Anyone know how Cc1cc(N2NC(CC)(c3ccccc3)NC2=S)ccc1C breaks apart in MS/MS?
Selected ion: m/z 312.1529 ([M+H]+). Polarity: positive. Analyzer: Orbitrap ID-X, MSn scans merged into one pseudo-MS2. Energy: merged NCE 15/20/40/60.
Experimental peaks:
BEGIN PEAKS
236.144,100 <C17H18N+>;
221.120,72 <C16H15N+>;
166.069,40 <C9H12NS+>;
220.112,40 <C16H14N+>;
149.042,37 <C9H9S+>;
134.097,34 <C9H12N+>;
206.097,24 <C15H12N+>;
132.081,23 <C9H10N+>;
209.111,22;
295.127,20 <C18H19N2S+>;
179.064,16 <C9H11N2S+>;
105.070,16 <C8H9+>
END PEAKS
